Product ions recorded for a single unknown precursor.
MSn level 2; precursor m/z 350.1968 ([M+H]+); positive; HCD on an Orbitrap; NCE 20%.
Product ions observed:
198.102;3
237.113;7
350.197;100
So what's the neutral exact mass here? 349.1903. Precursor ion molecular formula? C20H24N5O+. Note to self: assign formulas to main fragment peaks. 237.113 C14H13N4+. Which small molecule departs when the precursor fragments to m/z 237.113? C6H11NO. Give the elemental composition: C20H23N5O. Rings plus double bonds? 12. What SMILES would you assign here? C(=O)(CCNc1c(-c2ccc(C)cc2)nc2cnccn12)NCC1CC1. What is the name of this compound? N-(CYCLOPROPYLMETHYL)-3-{[2-(4-METHYLPHENYL)IMIDAZO[1,2-A]PYRAZIN-3-YL]AMINO}PROPANAMIDE.
